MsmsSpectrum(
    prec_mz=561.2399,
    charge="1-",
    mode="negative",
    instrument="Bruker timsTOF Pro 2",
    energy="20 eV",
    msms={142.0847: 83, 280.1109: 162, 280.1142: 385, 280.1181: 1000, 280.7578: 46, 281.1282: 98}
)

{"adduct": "[2M-H]-", "neutral_mass": "281.1239", "formula": "C12H18F3NO3", "fragments": "142.0847 C5H11F3N-", "smiles": "CC(CC(=O)N1CCCCC1CC(=O)O)C(F)(F)F"}
